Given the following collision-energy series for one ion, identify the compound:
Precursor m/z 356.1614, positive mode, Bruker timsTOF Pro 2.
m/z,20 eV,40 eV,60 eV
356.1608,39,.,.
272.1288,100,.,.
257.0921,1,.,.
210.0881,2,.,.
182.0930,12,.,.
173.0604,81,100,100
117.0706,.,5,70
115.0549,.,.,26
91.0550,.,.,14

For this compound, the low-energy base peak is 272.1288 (C16H18NO3+) and the high-energy base peak is 173.0604 (C11H9O2+).
adduct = [M+H]+
fragments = 272.1288 C16H18NO3+; 182.0930 C8H12N3O2+; 173.0604 C11H9O2+; 117.0706 C9H9+; 115.0549 C9H7+
formula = C19H21N3O4
smiles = COC1CC(c2nnc(C)o2)N(C(=O)c2cc3cc(C)c(C)cc3o2)C1
